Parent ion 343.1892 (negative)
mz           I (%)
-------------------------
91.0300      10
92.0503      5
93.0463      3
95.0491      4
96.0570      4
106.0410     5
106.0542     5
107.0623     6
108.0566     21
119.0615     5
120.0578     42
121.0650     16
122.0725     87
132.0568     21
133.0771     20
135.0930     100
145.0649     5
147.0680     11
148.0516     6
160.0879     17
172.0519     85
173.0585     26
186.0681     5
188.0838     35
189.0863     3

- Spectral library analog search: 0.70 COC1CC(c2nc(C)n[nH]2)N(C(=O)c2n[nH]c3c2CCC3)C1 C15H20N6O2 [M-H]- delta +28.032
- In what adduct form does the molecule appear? [M-H]-
- Formulas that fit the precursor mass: C17H24N6O2 (+1.2 ppm), C15H29N4O3P (-3.6 ppm), C10H29N6O5P (+8.1 ppm); 37 CHNOPSFCl formulas within 10 ppm
- Anyone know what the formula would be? C17H24N6O2
- Interpreted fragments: 188.0838 C10H10N3O-; 172.0519 C9H6N3O-; 135.0930 C8H11N2-; 133.0771 C8H9N2-; 132.0568 C7H6N3-; 122.0725 C6H8N3-; 120.0578 C6H6N3-; 108.0566 C5H6N3-
- Suggested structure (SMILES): COC1CC(c2nc(C)n[nH]2)N(C(=O)c2cnc(C(C)C)nc2C)C1
- Instrument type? Bruker timsTOF Pro 2
- Energy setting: 60 eV
- Collision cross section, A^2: 185.7
